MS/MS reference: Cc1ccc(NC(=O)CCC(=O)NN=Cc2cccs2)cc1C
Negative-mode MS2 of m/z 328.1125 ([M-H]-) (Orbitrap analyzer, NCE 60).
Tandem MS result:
| mass | I |
| :-: | :-: |
| 82.9957 | 8 |
| 96.0032 | 100 |
| 97.0111 | 58 |
| 98.0242 | 10 |
| 120.0811 | 42 |
| 125.0171 | 33 |
| 174.0916 | 71 |
